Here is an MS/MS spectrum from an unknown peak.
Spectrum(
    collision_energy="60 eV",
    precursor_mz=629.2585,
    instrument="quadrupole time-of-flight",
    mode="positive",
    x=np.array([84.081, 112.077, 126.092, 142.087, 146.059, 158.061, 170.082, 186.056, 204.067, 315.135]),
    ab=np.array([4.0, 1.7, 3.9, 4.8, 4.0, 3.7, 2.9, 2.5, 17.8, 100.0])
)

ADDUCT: [2M+H]+
NEUTRAL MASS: 314.1267
PRECURSOR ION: C34H37N4O8+
FRAGMENTS: 315.135 C17H19N2O4+, 142.087 C7H12NO2+, 84.081 C5H10N+
DIAGNOSTIC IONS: 84.081 = tetrahydropyridinium (piperidine type)
FORMULA: C17H18N2O4
RDBE: 10
GROUPS: carboxylic acid; amide; benzene ring; pyridine; piperidine
SMILES: c1cc(=O)c2ccccc2n1CC(=O)N1CCCCC1C(=O)O
